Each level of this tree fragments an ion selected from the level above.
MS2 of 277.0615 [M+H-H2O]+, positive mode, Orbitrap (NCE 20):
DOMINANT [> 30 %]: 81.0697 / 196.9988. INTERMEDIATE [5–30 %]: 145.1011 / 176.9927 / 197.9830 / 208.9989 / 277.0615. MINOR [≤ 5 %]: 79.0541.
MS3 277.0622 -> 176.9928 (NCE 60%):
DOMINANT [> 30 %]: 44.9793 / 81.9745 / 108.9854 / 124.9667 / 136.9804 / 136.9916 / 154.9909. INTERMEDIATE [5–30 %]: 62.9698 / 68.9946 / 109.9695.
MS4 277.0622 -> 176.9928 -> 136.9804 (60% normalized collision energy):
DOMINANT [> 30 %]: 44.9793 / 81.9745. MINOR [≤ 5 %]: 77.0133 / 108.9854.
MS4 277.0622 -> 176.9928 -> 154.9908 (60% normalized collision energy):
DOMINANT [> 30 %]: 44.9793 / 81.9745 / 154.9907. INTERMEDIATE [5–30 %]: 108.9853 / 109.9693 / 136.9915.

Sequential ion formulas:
C11H12F3N2OS+ -(C6H9F)-> C5H3F2N2OS+ -(F2H2)-> C5HN2OS+
formula: C11H13F3N2O2S
smiles: O=C(NCC1(O)CCCC1)c1ncsc1C(F)(F)F
